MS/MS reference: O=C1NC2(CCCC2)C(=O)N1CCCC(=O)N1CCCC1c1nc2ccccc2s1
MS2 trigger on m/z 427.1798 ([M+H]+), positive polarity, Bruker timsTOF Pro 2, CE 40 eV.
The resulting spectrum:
70.0653, 24
84.0809, 4
86.0601, 23
95.0493, 11
136.0221, 43
152.1073, 9
167.1184, 9
180.1026, 14
188.0536, 44
195.1136, 100
205.0800, 20
223.1084, 27
CCS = 200.3
